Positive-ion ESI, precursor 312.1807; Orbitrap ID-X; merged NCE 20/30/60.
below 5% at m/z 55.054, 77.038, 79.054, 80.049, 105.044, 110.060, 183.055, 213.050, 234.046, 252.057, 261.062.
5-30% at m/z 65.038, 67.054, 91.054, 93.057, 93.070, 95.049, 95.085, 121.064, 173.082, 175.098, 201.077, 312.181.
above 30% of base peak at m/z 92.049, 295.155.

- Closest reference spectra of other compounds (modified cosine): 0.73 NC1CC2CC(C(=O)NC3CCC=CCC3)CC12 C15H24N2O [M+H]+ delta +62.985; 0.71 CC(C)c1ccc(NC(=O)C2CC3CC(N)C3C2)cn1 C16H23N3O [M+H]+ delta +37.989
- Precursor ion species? [M+H]+
- Write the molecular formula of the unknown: C17H21N5O
- In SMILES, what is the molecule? NC1CC2CC(C(=O)Nc3cnn(Cc4cccnc4)c3)CC12
